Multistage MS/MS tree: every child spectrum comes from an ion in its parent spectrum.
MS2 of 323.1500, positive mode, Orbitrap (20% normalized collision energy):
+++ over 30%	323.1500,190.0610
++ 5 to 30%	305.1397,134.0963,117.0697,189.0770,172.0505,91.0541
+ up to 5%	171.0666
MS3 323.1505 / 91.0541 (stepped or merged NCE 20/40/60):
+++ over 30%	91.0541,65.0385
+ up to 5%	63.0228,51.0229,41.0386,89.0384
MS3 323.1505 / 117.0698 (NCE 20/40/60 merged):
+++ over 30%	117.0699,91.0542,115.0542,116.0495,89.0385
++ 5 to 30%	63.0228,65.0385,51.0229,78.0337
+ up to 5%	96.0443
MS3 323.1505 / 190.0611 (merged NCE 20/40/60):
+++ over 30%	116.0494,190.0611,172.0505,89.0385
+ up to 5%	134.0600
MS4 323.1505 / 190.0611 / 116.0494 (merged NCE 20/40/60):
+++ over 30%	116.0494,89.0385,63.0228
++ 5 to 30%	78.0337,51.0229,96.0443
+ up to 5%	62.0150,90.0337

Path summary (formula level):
C18H19N4O2+, minus C11H12N4O2 gives C7H7+
C18H19N4O2+, minus C9H10N4O2 gives C9H9+
What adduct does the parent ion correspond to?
[M+H]+
Give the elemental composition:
C18H18N4O2
Structural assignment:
O=C(NC(CO)Cc1ccccc1)c1cc(-c2ccccn2)n[nH]1
